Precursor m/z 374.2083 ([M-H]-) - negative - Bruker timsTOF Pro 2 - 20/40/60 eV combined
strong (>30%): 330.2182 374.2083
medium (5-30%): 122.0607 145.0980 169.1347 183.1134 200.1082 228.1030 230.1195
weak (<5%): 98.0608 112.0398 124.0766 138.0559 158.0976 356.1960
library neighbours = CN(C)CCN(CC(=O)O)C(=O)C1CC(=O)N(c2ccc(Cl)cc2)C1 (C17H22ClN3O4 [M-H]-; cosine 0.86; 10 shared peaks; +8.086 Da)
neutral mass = 375.2158
formula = C20H29N3O4
neutral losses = CO2 (carbon dioxide) to 330.2182
rdbe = 8
groups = carboxylic acid, amide, lactam, tertiary amine, benzene ring
smiles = Cc1cc(C)c(N2CC(C(=O)N(CCN(C)C)CC(=O)O)CC2=O)c(C)c1
name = 2-{N-[2-(dimethylamino)ethyl]-1-[5-oxo-1-(2,4,6-trimethylphenyl)pyrrolidin-3-yl]formamido}acetic acid
